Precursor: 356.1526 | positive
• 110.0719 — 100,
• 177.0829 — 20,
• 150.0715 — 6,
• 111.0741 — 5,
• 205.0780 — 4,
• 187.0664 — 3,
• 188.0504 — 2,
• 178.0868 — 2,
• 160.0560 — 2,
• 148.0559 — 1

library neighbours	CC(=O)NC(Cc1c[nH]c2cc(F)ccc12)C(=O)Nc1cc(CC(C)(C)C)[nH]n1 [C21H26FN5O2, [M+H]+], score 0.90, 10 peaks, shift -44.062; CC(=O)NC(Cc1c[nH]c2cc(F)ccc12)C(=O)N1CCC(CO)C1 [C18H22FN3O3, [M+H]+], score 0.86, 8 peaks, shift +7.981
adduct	[M+H]+
candidate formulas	C18H18FN5O2 (+2.5 ppm), C12H20F3N5O4 (-4.0 ppm), C12H23ClFN5O4 (+8.6 ppm); 57 CHNOPSFCl formulas within 10 ppm
formula	C18H18FN5O2
fragments	205.0780 C11H10FN2O+, 177.0829 C10H10FN2+, 150.0715 C9H9FN+
smiles	CC(=O)NC(Cc1c[nH]c2cc(F)ccc12)C(=O)N1CCn2nccc21
instrument	Bruker timsTOF Pro 2
collision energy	40 eV
ccs	180.2
